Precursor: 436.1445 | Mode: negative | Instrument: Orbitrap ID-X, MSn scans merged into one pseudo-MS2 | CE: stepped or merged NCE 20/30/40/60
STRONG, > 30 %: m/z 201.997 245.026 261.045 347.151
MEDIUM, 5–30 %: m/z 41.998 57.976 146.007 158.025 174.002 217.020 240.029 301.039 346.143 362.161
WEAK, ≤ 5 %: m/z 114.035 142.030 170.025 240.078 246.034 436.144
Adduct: [M-H]-
Candidate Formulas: C20H25F2N5S2 (-0.4 ppm), C22H23N5O3S (-0.9 ppm), C24H24ClF4N (-3.6 ppm), C20H30Cl2FNO4 (-4.2 ppm); 96 CHNOPSFCl formulas within 5 ppm
Formula: C22H23N5O3S
Diagnostic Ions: 41.998 = cyanate
Smiles: COc1cccc2cc(-c3nnc(SCC(=O)Nc4ccccc4C(C)C)n3N)oc12
